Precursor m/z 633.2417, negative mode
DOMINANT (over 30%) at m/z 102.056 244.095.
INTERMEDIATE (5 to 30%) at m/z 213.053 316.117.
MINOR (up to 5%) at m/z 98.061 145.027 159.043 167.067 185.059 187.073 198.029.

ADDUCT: [2M-H]-
FORMULA: C15H18F3NO3
FRAGMENTS: 316.117 C15H17F3NO3-, 244.095 C12H13F3NO-, 213.053 C11H8F3O-, 102.056 C4H8NO2-
SMILES: CC(CC(=O)N(C)CCC(=O)O)c1cccc(C(F)(F)F)c1
INSTRUMENT: Bruker timsTOF Pro 2
COLLISION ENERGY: 60 eV
CCS: 244.0
